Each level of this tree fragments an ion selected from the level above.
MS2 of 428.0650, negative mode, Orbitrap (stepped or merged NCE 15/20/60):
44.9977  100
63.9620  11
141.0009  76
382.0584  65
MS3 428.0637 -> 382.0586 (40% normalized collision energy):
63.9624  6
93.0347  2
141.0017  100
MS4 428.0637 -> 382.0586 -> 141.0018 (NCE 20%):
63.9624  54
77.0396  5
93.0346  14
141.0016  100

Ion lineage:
C18H19FNO6S2- -(CH2O2)-> C17H17FNO4S2- -(C11H12FNO2S)-> C6H5O2S-
Adduct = [M+HCOO]-
Formula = C17H18FNO4S2
Smiles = O=S(=O)(c1ccccc1)C1CCN(S(=O)(=O)Cc2cccc(F)c2)C1
